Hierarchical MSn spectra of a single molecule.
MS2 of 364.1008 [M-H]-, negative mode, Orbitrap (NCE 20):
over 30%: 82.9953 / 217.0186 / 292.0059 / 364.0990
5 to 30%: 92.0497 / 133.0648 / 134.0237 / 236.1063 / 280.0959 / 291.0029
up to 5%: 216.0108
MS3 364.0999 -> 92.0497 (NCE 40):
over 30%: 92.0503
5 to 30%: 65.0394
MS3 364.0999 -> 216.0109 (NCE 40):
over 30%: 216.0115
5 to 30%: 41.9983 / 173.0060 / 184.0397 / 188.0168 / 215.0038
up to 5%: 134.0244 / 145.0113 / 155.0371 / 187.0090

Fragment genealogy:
C21H18NO3S- -(C15H12O3S)-> C6H6N-
C21H18NO3S- -(C10H12O)-> C11H6NO2S-
Which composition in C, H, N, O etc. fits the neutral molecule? C21H19NO3S
Suggested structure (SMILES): c1ccc(C(=O)Nc2cccc(OCC(=O)c3ccc(C)c(C)c3)c2)s1
